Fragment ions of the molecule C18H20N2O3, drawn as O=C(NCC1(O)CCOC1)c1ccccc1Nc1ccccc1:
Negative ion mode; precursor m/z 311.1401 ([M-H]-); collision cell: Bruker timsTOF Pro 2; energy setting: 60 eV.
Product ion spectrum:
166.0660:100[C12H8N-] 92.0496:45[C6H6N-] 168.0821:43[C12H10N-] 193.0773:18[C13H9N2-] 117.0457:6[C7H5N2-] 191.0614:5[C13H7N2-] 192.0827:2
Ion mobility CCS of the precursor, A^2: 187.0
